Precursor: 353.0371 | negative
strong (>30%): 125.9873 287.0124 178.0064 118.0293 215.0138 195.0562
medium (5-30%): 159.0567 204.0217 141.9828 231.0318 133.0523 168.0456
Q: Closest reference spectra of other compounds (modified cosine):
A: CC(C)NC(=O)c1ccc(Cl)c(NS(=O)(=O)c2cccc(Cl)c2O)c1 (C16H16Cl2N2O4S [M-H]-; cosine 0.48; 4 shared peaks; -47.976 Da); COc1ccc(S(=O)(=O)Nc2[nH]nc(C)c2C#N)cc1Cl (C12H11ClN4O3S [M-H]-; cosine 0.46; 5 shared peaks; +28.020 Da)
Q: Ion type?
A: [M-H]-
Q: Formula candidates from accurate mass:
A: C15H15ClN2O4S (+0.8 ppm), C23H11ClO2 (-1.1 ppm), C14H15N2O5PS (+1.3 ppm), C10H16Cl2N6O2S (+3.2 ppm), C13H8F2N4O6 (+9.0 ppm); 152 CHNOPSFCl formulas within 10 ppm
Q: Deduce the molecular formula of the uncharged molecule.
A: C15H15ClN2O4S
Q: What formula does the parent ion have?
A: C15H14ClN2O4S-
Q: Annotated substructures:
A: amide, methoxy, aniline nitrogen, sulfonamide, benzene ring, aryl chloride
Q: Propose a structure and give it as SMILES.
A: COc1cc(S(=O)(=O)Nc2ccc(NC(C)=O)cc2)ccc1Cl
Q: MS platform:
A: Bruker timsTOF Pro 2
Q: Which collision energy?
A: 60 eV
Q: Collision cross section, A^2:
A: 192.4
